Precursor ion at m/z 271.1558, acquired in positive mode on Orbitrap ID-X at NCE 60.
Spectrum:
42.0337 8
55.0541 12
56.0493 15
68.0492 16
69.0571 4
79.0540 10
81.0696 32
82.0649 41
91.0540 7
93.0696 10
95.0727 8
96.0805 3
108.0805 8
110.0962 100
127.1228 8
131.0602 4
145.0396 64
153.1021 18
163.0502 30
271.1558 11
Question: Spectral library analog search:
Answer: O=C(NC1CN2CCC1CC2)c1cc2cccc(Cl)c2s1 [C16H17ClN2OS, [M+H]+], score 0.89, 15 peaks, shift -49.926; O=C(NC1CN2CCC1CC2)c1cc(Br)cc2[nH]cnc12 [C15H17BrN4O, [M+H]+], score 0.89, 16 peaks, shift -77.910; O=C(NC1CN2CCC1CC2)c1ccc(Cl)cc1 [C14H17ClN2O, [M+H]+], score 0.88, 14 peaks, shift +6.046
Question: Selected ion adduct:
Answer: [M+H]+
Question: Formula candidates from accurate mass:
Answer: C15H18N4O (+1.7 ppm), C15H26S2 (+3.4 ppm), C13H23N2O2P (-4.4 ppm); 7 CHNOPSFCl formulas within 5 ppm
Question: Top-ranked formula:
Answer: C15H18N4O
Question: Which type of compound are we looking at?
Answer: Benzopyrazoles
Question: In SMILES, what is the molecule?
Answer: O=C(NC1CN2CCC1CC2)c1n[nH]c2ccccc12
Question: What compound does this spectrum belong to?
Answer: Facinicline
